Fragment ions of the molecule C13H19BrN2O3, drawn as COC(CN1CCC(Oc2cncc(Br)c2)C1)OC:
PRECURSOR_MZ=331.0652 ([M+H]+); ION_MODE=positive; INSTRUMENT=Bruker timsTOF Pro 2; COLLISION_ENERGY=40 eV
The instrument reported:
strong (>30%): 126.0917 [C7H12NO+]
medium (5-30%): 299.0395 [C12H16BrN2O2+] 255.0135 [C10H12BrN2O+] 173.9555 [C5H5BrNO+] 111.0679 [C6H9NO+] 110.0605 [C6H8NO+] 94.0654 [C6H8N+] 82.0654 [C5H8N+]
